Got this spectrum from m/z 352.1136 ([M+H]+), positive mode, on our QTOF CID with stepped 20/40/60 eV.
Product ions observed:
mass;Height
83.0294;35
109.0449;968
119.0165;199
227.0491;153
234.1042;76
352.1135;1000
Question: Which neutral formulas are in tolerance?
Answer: C13H19F2N3O4S (-0.3 ppm), C16H18FN3O3S (+2.9 ppm), C19H14F5N (+4.8 ppm), C12H24ClF2NO4S (-5.5 ppm); 95 CHNOPSFCl formulas within 10 ppm
Question: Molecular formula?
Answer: C16H18FN3O3S
Question: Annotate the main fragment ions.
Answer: 227.0491 C9H11N2O3S+; 119.0165 C4H7O2S+; 109.0449 C7H6F+
Question: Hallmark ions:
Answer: 109.0449 = fluorobenzyl
Question: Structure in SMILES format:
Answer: Cc1c(C(=O)NCc2ccc(F)cc2)cnn1C1CCS(=O)(=O)C1
Question: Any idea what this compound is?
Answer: 1-(1,1-dioxo-1lambda6-thiolan-3-yl)-N-[(4-fluorophenyl)methyl]-5-methyl-1H-pyrazole-4-carboxamide
